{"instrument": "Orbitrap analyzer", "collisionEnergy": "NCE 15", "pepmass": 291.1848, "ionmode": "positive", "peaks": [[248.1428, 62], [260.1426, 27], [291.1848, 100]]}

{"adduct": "[M+H]+", "formula": "C20H22N2", "fragments": "260.1426 C19H18N+; 248.1428 C18H18N+", "neutral_losses": "CH5N (methylamine) to 260.1426", "class": "Organoheterocyclic compounds / Benzocycloheptapyridines", "smiles": "CN1CCC(=C2c3ccccc3CCc3cccnc32)CC1", "name": "Azatadine"}
